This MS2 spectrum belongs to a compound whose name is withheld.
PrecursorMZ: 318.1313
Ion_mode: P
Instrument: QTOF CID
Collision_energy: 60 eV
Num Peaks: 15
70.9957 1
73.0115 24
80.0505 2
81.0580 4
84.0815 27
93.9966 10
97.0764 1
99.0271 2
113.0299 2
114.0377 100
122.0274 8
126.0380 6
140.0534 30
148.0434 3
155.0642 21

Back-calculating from [M+H]+, 318.1313 - 1.0073 yields a neutral mass of 317.1240 Da.
Even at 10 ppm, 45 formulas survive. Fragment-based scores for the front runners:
C8H18F3N7OS -1.7 ppm, 82%
C11H17F2N7S +1.9 ppm, 82%
C13H23N3O2S2 +2.7 ppm, 85%
C15H21F2NO2S -6.6 ppm, 76%
Chosen: C13H23N3O2S2. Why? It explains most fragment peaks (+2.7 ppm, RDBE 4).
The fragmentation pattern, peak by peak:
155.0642 C7H11N2S+, loss of C6H13NO2S
140.0534 C7H10NS+, loss of C6H14N2O2S
114.0377 C5H8NS+, loss of C8H16N2O2S
93.9966 CH4NO2S+, loss of C12H20N2S
84.0815 C5H10N+, loss of C8H14N2O2S2; tetrahydropyridinium (piperidine type)
Fragment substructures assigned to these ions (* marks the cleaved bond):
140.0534 *C(C)c1sc(C)nc1C
114.0377 *c1sc(C)nc1C
93.9966 *N(C)S(*)(=O)=O
84.0815 *N1CCCCC1
Pretty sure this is Cc1nc(C)c(C(C)N(C)S(=O)(=O)N2CCCCC2)s1 - formula checks out as C13H23N3O2S2.
